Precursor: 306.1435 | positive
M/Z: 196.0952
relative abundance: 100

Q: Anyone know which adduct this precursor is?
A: [M+H]+
Q: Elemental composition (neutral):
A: C13H18F3N3O2
Q: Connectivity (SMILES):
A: OC1(C(F)(F)F)CCCN(Cc2nc(C3CC3)no2)CC1
Q: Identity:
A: 1-[(3-cyclopropyl-1,2,4-oxadiazol-5-yl)methyl]-4-(trifluoromethyl)azepan-4-ol
Q: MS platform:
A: Bruker timsTOF Pro 2
Q: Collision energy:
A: 40 eV
Q: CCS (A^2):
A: 167.2
